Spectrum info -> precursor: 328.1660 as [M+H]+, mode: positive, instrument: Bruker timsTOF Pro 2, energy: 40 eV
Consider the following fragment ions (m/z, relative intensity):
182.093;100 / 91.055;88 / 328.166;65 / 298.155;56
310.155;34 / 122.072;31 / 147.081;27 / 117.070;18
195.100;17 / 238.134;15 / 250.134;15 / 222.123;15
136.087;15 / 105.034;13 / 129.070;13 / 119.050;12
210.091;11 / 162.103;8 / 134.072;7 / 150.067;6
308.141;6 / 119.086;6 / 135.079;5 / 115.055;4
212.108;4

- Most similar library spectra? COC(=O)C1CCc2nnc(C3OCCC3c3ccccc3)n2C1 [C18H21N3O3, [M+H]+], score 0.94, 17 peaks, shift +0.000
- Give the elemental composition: C18H21N3O3
- Major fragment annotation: 298.155 C17H20N3O2+, 182.093 C8H12N3O2+, 91.055 C7H7+
- What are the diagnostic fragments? 91.055 = benzyl/tropylium
- Any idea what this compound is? methyl 3-[(2S,3S)-3-phenyloxolan-2-yl]-5H,6H,7H,8H-[1,2,4]triazolo[4,3-a]pyridine-7-carboxylate
- Molecular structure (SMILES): COC(=O)C1CCn2c(nnc2C2OCCC2c2ccccc2)C1
